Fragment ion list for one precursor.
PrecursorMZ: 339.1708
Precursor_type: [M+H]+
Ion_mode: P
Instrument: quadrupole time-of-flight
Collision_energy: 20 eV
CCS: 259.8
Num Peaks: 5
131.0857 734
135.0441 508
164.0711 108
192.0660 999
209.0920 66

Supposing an [M+H]+ ion, M works out to 339.1708 - 1.0073 = 338.1635 Da.
Tolerance 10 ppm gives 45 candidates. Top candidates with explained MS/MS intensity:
C13H22N8OS -0.6 ppm, 100%
C20H22N2O3 +1.4 ppm, 100%
C17H23FN2O4 -2.0 ppm, 100%
C15H23ClN6O +4.0 ppm, 100%
Result: C20H22N2O3 (+1.4 ppm, RDBE 11). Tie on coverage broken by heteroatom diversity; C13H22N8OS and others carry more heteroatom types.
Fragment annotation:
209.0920 C10H13N2O3+, loss of C10H10
192.0660 C10H10NO3+, loss of C10H13N
164.0711 C9H10NO2+, loss of C11H13NO
135.0441 C8H7O2+, loss of C12H16N2O; methylenedioxybenzyl or methoxybenzoyl
131.0857 C10H11+, loss of C10H12N2O3
Result: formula C20H22N2O3, SMILES COc1ccccc1C(=O)NCC(=O)NC1c2ccccc2CC1C
